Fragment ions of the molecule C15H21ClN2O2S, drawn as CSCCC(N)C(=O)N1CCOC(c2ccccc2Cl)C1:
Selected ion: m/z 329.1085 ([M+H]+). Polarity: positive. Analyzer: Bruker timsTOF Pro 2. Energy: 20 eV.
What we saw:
m/z (Th),height %
198.0689,100
104.0536,68
281.1064,39
329.1098,38
226.0636,6
312.0831,5
CCS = 177.4
